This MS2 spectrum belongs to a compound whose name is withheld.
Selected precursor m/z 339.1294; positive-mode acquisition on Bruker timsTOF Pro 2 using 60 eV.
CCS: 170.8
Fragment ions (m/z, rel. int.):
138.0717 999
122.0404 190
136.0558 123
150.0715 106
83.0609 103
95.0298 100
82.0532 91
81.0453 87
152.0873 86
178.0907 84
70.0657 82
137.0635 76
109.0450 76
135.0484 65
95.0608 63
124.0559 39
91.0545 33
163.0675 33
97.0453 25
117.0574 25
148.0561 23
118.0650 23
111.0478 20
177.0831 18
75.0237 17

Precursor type [M+H]+; M(neutral) = 339.1294 - 1.0073 = 338.1221 Da.
There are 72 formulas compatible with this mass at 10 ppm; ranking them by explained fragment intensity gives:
C23H15FN2 +0.6 ppm, 100%
C15H16F6N2 +1.1 ppm, 100%
C13H13F3N8 +1.8 ppm, 100%
C15H19FN4O2S +2.5 ppm, 100%
NOTE: C15H19FN4O2S and C23H15FN2 tie on coverage -> reporting C15H19FN4O2S (+2.5 ppm, RDBE 8)
Key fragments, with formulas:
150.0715 C9H9FN+, loss of C6H11N3O2S
138.0717 C8H9FN+, loss of C7H11N3O2S
136.0558 C8H7FN+, loss of C7H13N3O2S
122.0404 C7H5FN+, loss of C8H15N3O2S
95.0298 C6H4F+, loss of C9H16N4O2S
83.0609 C4H7N2+, loss of C11H13FN2O2S
82.0532 C4H6N2+, loss of C11H14FN2O2S
Best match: CC1CN(c2cccc(F)c2)CCN1S(=O)(=O)c1cn(C)cn1 [C15H19FN4O2S]
